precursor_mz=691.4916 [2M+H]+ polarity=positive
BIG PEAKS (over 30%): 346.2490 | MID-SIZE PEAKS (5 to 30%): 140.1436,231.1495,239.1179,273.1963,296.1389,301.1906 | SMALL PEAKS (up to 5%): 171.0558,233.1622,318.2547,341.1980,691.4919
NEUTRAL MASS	345.2416
FORMULA	C20H31N3O2
SMILES	CN(C)C(=O)Cc1ccc(NC2CCCN(CC(C)(C)C)C2=O)cc1
INSTRUMENT	Bruker timsTOF Pro 2
COLLISION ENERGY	20/40/60 eV combined
CCS	270.1
